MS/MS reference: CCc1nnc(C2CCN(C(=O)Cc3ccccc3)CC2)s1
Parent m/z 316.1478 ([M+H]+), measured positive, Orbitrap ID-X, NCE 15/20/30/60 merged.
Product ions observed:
80.049   5 [C5H6N+]; 82.065   16 [C5H8N+]; 91.054   49 [C7H7+]; 109.076   11; 110.060   5 [C6H8NO+]; 115.032   3 [C4H7N2S+]; 126.037   2 [C6H8NS+]; 181.079   18 [C9H13N2S+]; 196.090   3 [C9H14N3S+]; 198.106   58 [C9H16N3S+]; 298.137   5 [C17H20N3S+]; 316.147   100 [C17H22N3OS+]
